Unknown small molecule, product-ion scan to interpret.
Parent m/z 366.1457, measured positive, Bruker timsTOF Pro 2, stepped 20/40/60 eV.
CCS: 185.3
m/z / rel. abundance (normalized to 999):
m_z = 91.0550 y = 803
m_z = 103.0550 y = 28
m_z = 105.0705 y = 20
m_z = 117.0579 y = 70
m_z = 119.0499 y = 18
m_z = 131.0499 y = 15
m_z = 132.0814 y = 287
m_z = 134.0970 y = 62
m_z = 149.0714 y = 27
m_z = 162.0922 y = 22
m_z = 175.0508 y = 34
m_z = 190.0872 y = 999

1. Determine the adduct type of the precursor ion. [M+H]+
2. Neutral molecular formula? C20H19N3O4
3. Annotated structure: COc1ccccc1-c1noc(C2OCC(=O)N(C)C2c2ccccc2)n1
